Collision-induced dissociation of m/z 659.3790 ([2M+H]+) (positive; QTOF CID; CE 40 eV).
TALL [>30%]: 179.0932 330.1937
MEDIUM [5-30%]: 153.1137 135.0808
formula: C17H23N5O2
fragments: 330.1937 C17H24N5O2+; 179.0932 C8H11N4O+; 153.1137 C7H13N4+
rdbe: 9
smiles: COc1ccc(CNC(=O)NCCc2nnc3n2CCC3)cc1C
